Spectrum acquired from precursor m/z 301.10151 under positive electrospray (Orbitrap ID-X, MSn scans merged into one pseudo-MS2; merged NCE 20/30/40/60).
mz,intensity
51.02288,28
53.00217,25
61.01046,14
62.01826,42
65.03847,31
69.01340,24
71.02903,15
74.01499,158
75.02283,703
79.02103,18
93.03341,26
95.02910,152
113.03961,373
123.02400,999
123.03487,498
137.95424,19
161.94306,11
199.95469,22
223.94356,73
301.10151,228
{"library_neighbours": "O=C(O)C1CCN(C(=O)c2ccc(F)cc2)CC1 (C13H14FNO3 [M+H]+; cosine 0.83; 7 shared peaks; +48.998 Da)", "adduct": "[M+H]+", "formula": "C13H17FN2O3S", "precursor_ion": "C13H18FN2O3S+", "groups": "amide; sulfonamide; benzene ring; pyrrolidine; aryl fluoride", "name": "N-[1-(4-FLUOROBENZOYL)PYRROLIDIN-3-YL]ETHANE-1-SULFONAMIDE", "smiles": "CCS(=O)(=O)NC1CCN(C(=O)c2ccc(F)cc2)C1"}
